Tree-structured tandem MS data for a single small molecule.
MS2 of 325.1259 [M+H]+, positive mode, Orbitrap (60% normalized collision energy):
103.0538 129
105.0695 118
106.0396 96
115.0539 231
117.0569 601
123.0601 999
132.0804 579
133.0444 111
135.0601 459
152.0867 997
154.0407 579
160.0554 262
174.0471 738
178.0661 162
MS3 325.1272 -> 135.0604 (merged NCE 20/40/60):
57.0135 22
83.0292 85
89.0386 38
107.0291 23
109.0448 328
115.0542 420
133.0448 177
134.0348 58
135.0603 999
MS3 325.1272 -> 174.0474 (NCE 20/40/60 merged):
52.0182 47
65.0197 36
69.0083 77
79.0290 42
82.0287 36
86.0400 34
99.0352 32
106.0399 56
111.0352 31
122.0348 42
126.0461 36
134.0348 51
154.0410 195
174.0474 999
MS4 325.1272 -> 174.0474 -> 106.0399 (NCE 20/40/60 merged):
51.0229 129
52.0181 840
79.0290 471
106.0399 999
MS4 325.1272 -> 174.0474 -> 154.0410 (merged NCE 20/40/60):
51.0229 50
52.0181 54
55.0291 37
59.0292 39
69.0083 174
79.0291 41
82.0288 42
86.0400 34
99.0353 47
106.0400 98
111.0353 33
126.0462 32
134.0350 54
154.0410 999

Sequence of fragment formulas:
C15H16F3N4O+ -(C6H8F2N4O)-> C9H8F+
C15H16F3N4O+ -(C9H10FN)-> C6H6F2N3O+ -(CH2F2O)-> C5H4N3+
C15H16F3N4O+ -(C9H10FN)-> C6H6F2N3O+ -(FH)-> C6H5FN3O+
formula: C15H15F3N4O
smiles: O=C(Nc1ccn(CC(F)F)n1)N1CCc2cc(F)ccc2C1
